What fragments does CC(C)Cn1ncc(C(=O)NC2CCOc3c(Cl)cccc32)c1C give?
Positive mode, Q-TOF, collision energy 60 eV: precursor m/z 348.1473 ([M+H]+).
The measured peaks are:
STRONG (over 30%) at m/z 139.0314 [C8H8Cl+]; 132.0573; 109.0398 [C5H5N2O+]; 103.0547 [C8H7+]; 83.0609 [C4H7N2+].
MEDIUM (5 to 30%) at m/z 167.0264 [C9H8ClO+]; 131.0502 [C9H7O+]; 126.0668 [C5H8N3O+]; 85.0399; 77.0390 [C6H5+].
WEAK (up to 5%) at m/z 102.0469 [C8H6+]; 84.0448 [C4H6NO+]; 81.0444 [C4H5N2+]; 68.0133 [C3H2NO+].
